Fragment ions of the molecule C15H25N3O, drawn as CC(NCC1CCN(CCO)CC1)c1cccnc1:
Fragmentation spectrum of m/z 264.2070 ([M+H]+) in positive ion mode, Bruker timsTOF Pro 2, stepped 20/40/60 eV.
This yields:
<pre>
• 77.0385, 6 [C6H5+]
• 78.0338, 6 [C5H4N+]
• 79.0541, 2 [C6H7+]
• 98.0966, 7 [C6H12N+]
• 106.0654, 30 [C7H8N+]
• 108.0813, 2 [C7H10N+]
• 142.1231, 100 [C8H16NO+]
• 264.2077, 10 [C15H26N3O+]
</pre>
Collision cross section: 159.4
